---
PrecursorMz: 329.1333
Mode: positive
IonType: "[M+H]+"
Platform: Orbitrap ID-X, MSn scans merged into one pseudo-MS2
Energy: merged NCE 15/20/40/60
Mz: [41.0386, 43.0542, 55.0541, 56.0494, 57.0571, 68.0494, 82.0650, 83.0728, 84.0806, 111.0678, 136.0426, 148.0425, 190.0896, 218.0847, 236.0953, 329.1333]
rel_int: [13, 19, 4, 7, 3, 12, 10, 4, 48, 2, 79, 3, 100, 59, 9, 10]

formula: C15H21FN2O3S
name: N-(2-fluorophenyl)-1-(propylsulfonyl)-4-piperidinecarboxamide
smiles: CCCS(=O)(=O)N1CCC(C(=O)Nc2ccccc2F)CC1
